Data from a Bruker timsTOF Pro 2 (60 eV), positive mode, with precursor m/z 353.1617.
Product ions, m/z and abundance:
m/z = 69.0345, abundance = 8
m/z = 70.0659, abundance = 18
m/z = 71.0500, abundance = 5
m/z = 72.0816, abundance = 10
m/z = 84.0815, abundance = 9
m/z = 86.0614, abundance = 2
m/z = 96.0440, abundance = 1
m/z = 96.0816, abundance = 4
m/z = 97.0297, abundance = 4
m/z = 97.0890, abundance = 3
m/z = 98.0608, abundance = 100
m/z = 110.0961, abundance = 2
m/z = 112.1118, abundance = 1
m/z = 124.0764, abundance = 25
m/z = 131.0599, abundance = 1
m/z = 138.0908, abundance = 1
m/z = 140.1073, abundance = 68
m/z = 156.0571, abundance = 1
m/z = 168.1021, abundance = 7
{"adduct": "[M+H]+", "neutral_mass": "352.1535", "precursor_ion": "C19H21N4O3+", "formula": "C19H20N4O3", "smiles": "o1nc(-c2cc3ccccc3[nH]2)nc1C1CCC(C(=O)N2CCCC2)O1"}
